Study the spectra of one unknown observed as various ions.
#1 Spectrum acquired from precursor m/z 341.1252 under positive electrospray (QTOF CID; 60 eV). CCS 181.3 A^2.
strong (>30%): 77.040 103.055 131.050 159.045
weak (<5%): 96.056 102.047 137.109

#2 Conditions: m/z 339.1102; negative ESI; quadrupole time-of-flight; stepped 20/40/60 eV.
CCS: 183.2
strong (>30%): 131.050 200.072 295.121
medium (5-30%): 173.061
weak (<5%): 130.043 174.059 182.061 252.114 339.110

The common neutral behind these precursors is 340.1179 from 341.1252 as [M+H]+; 340.1175 from 339.1102 as [M-H]-.
Identify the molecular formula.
C17H16N4O4
Main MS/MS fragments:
from the [M-H]- precursor, 295.121 C16H15N4O2-; 200.072 C12H10NO2-; 173.061 C11H9O2-; 131.050 C9H7O-
SMILES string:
Cc1cccc2c(C(=O)N3Cc4nnc(C)n4CC3C(=O)O)coc12
